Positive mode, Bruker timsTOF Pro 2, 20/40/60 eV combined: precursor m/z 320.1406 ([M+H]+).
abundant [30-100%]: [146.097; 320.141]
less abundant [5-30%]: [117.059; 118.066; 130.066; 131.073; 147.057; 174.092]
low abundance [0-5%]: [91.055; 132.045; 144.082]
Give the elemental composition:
C19H17N3O2
Structure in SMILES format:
CC1Cc2ccccc2N1C(=O)Cn1c(=O)cnc2ccccc21
